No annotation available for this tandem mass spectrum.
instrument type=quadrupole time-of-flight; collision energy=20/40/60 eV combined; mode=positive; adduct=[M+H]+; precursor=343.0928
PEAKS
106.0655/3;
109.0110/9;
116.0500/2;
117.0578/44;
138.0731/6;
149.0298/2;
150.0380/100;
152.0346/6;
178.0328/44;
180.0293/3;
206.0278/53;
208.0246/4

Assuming [M+H]+, subtracting the adduct gives 343.0928 - 1.0073 = 342.0855 Da for the neutral.
Of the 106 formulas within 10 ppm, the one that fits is C15H16F2N2O3S (+1.6 ppm, RDBE 8).
Top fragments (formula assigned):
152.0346 C7H6NO3+, loss of C8H11F2NS
138.0731 C5H10F2NO+, loss of C10H7NO2S
117.0578 C8H7N+, loss of C7H10F2NO3S
109.0110 C6H5S+, loss of C9H12F2N2O3
Proposed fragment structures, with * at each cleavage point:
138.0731 *N1CC(OCC(F)F)C1
109.0110 *Sc1ccccc1*
Formula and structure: C15H16F2N2O3S; c1cccc2c1SCC(=O)N2CC(=O)N1CC(OCC(F)F)C1
